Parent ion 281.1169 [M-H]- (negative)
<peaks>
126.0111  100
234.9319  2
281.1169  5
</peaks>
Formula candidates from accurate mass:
C13H27ClS2 (-0.3 ppm), C11H15FN6O2 (+0.4 ppm), C13H19ClN4O (-2.0 ppm), C16H17F3O (+3.6 ppm); 13 CHNOPSFCl formulas within 5 ppm
State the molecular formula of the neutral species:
C13H19ClN4O
Substructure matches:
secondary amine; tertiary amine; urea; benzene ring; piperazine; aryl chloride
Assigned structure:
O=C(NCCN1CCNCC1)Nc1ccc(Cl)cc1
Instrument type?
Orbitrap ID-X
Energy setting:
20% (normalized)
